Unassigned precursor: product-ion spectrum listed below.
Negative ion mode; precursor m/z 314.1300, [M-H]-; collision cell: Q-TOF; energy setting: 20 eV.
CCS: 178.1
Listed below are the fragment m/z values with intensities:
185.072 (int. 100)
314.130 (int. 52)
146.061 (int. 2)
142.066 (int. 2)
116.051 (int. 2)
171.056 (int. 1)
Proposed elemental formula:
C20H17N3O
Annotated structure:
c1(C)ccc2cnccc2c1C(=O)NCc1cc2ccccc2[nH]1
Which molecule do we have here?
N-[(1H-indol-2-yl)methyl]-6-methylisoquinoline-5-carboxamide
